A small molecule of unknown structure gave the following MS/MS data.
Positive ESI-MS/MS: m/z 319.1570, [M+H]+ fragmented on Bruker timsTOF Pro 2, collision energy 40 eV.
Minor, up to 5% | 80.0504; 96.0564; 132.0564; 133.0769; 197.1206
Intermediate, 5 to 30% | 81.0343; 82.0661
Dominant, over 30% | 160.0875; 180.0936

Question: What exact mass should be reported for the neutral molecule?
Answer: 318.1492
Question: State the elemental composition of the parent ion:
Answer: C16H20FN4O2+
Question: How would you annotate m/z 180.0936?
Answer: C9H11FN3+
Question: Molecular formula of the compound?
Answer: C16H19FN4O2
Question: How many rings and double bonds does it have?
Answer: 9
Question: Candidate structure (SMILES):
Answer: O=C(CCc1ccco1)NCC1CC(F)CN1c1cccnn1
